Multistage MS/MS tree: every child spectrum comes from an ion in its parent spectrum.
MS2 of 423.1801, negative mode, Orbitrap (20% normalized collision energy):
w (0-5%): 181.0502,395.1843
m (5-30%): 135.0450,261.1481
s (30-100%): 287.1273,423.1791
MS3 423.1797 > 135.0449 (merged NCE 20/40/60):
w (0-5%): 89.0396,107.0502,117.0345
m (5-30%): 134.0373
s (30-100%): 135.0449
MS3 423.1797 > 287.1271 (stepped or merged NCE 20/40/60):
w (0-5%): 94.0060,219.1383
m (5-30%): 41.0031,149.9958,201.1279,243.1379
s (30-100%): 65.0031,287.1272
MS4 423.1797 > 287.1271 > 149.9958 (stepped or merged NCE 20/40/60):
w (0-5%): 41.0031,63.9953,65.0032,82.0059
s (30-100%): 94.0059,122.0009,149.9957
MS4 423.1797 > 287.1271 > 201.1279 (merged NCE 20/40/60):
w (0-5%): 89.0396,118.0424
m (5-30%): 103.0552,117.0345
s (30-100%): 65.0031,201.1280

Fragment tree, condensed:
C25H27O6- -(C17H20O4)-> C8H7O2-
C25H27O6- -(C8H8O2)-> C17H19O4- -(C10H17)-> C7H2O4-
C25H27O6- -(C8H8O2)-> C17H19O4- -(C3H2O3)-> C14H17O-
{"adduct": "[M-H]-", "formula": "C25H28O6", "class": "Phenylpropanoids and polyketides > Flavonoids > Flavans", "np_class": "Shikimates and Phenylpropanoids / Flavonoids", "smiles": "CC(C)=CCCC(C)=CCc1c(O)cc2c(c1O)C(=O)CC(c1ccc(O)c(O)c1)O2", "name": "Nymphaeol a", "reported_from": "Paulownia tomentosa, Schizolaena hystrix, Macaranga alnifolia and others"}
